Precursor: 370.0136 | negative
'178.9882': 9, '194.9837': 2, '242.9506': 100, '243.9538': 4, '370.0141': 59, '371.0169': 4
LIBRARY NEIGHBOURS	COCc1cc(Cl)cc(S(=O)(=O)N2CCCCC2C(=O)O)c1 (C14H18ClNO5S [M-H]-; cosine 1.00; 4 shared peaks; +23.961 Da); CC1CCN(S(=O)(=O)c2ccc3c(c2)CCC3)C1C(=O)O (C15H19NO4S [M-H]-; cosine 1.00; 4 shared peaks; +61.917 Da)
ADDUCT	[M-H]-
CANDIDATE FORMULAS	C13H13ClF3NO4S (+0.8 ppm), C19H14ClNOS2 (+0.9 ppm), C11H8Cl2FN9O (-1.1 ppm), C9H20ClFNO5PS2 (+4.2 ppm), C17H5ClF3N5 (+6.3 ppm); 163 CHNOPSFCl formulas within 10 ppm
FORMULA	C13H13ClF3NO4S
PRECURSOR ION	C13H12ClF3NO4S-
FRAGMENTS	242.9506 C7H3ClF3O2S-; 178.9882 C7H3ClF3-
RDBE	6
SMILES	O=C(O)C1CCCCN1S(=O)(=O)c1cc(Cl)cc(C(F)(F)F)c1
INSTRUMENT	Bruker timsTOF Pro 2
COLLISION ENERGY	20 eV
CCS	172.8
